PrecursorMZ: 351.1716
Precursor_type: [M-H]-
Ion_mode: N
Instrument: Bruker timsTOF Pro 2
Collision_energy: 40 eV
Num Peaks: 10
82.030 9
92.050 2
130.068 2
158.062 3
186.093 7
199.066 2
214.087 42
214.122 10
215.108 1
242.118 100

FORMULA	C21H24N2O3
SMILES	O=C(NCC1(c2ccccc2)CCC1)C1CC(=O)N(Cc2ccco2)C1
